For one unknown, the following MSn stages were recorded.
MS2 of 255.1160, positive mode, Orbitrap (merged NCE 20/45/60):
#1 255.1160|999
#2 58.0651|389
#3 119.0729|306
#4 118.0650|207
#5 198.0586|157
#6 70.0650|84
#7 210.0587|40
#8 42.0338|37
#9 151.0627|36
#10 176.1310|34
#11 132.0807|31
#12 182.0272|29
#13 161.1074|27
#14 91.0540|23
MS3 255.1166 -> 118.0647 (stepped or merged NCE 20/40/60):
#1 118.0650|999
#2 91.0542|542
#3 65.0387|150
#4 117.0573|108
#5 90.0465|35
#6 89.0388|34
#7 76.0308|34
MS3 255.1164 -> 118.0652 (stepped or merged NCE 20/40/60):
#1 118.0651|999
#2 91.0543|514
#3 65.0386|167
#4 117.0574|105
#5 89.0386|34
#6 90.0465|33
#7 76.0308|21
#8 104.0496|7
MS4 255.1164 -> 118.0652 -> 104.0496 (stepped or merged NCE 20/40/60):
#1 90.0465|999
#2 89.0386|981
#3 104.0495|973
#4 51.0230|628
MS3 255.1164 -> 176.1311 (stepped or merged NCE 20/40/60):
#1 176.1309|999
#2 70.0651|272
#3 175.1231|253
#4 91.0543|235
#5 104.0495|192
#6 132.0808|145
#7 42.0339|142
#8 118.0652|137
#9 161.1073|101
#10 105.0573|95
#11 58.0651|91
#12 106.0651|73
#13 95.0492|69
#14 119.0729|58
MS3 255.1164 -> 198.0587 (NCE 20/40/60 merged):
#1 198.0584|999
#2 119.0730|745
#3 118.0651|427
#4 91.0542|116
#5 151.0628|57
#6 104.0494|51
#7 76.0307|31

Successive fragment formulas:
C12H19N2O2S+ -(C4H11NO2S)-> C8H8N+ -(CH2)-> C7H6N+
C12H19N2O2S+ -(CH3O2S)-> C11H16N2+
C12H19N2O2S+ -(C3H7N)-> C9H12NO2S+
Adduct	[M+H]+
Formula	C12H18N2O2S
Smiles	CN1CCN(c2ccc(S(C)(=O)=O)cc2)CC1
